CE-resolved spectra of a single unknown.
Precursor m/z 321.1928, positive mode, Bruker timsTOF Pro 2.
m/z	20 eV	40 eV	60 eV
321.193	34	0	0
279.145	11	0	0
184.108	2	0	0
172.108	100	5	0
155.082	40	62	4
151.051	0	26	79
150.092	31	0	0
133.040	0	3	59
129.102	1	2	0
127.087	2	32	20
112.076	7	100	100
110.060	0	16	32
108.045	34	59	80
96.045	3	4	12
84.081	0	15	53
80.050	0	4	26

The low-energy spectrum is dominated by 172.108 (C7H14N3O2+), the high-energy spectrum by 112.076 (C6H10NO+).
Give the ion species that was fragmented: [M+H]+. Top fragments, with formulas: 279.145 C13H19N4O3+; 172.108 C7H14N3O2+; 155.082 C7H11N2O2+; 151.051 C7H7N2O2+; 150.092 C9H12NO+; 133.040 C7H5N2O+; 127.087 C6H11N2O+; 112.076 C6H10NO+. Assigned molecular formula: C16H24N4O3. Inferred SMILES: C1CN(C(=O)NCc2ccc(OC(C)C)nc2)CCC1C(N)=O.
